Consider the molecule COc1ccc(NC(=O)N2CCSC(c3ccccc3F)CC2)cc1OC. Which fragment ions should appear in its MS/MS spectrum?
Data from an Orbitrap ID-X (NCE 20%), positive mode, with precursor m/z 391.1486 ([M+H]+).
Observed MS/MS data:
391.148,11.1 <C20H24FN2O3S+>|269.095,7.1 <C12H17N2O3S+>|238.069,9.8 <C12H13FNOS+>|212.090,100.0 <C11H15FNS+>|209.092,3.0 <C10H13N2O3+>|180.065,2.4 <C9H10NO3+>|166.086,2.4|135.060,7.1 <C9H8F+>|116.016,84.4 <C4H6NOS+>|90.037,62.0 <C3H8NS+>|88.021,5.4 <C3H6NS+>
